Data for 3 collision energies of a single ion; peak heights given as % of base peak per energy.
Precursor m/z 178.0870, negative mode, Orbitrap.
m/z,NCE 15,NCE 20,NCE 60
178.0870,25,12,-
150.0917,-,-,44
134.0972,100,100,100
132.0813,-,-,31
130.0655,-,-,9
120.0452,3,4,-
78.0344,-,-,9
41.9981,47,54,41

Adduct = [M-H]-
Fragments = 150.0917 C9H12NO-; 134.0972 C9H12N-; 132.0813 C9H10N-
Formula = C10H13NO2
Smiles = C1CC2CCC1C(C#N)(C(=O)O)C2
